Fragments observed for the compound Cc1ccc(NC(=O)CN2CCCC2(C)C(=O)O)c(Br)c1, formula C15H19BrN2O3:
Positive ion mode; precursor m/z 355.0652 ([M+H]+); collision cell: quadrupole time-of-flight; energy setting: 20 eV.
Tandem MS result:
114.0919 7 C6H12NO+
142.0867 100 C7H12NO2+
309.0605 69 C14H18BrN2O+
355.0660 33 C15H20BrN2O3+
